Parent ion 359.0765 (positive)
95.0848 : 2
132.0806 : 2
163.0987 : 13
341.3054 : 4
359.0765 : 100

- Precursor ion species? [M+H]+
- Neutral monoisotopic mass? 358.0696
- Possible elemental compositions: C16H14ClF3N2O2 (-1.0 ppm), C19H16ClFN2S (-4.1 ppm), C17H9F3N4O2 (+4.1 ppm); 68 CHNOPSFCl formulas within 5 ppm
- Neutral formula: C16H14ClF3N2O2
- Key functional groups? aniline nitrogen, benzene ring, pyridine, morpholine, trifluoromethyl, aryl chloride
- Which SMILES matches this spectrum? FC(F)(F)c1cnc(Oc2ccc(N3CCOCC3)cc2)c(Cl)c1
- Annotated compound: 4-(4-{[3-chloro-5-(trifluoromethyl)-2-pyridinyl]oxy}phenyl)morpholine
- Instrument: Orbitrap ID-X
- Energy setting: NCE 20%
